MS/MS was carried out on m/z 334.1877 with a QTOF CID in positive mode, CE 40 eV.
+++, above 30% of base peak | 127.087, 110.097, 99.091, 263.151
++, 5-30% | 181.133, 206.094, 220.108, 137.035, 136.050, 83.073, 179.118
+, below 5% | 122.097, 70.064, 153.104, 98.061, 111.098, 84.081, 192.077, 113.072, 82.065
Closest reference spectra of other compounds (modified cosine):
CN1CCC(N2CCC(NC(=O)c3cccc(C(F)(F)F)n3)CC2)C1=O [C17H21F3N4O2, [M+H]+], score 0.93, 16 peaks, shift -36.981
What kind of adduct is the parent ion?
[M+H]+
neutral_monoisotopic_mass:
333.1801
Formulas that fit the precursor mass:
C16H23N5O3 (+1.0 ppm), C13H27ClF3N3O (+2.8 ppm), C15H27NO7 (+5.0 ppm); 22 CHNOPSFCl formulas within 10 ppm
Formula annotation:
C16H23N5O3
Fragment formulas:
263.151 C13H19N4O2+; 206.094 C10H12N3O2+; 127.087 C6H11N2O+; 110.097 C7H12N+; 99.091 C5H11N2+
Identified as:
6-methoxy-N-[1-(1-methyl-2-oxopyrrolidin-3-yl)piperidin-4-yl]pyrazine-2-carboxamide
Connectivity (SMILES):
COc1cncc(C(=O)NC2CCN(C3CCN(C)C3=O)CC2)n1
